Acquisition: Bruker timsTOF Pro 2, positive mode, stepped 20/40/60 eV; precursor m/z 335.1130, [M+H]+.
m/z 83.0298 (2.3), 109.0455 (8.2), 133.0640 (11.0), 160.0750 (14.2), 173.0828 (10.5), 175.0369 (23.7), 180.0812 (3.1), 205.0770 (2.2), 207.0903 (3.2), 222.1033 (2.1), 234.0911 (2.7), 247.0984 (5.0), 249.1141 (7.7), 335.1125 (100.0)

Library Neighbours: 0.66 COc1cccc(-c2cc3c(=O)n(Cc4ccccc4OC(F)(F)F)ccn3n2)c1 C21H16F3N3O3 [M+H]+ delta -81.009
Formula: C16H13F3N4O
Smiles: FC(F)(F)Oc1cccc(CNc2cccc(-c3nnc[nH]3)c2)c1
